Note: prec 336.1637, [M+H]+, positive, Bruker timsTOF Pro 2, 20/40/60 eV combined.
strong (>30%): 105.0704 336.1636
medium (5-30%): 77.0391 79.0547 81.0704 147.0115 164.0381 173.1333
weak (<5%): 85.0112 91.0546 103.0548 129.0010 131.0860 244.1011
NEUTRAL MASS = 335.1555
CANDIDATE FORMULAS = C18H25NO3S (+2.7 ppm), C8H23F2N7O3S (+3.9 ppm), C15H23F2NO5 (+6.0 ppm), C10H24ClF2N5O3 (+8.5 ppm); 34 CHNOPSFCl formulas within 10 ppm
FORMULA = C18H25NO3S
SMILES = C1CCCC1(CNC(=O)C1CCS(=O)(=O)C1)c1cccc(C)c1
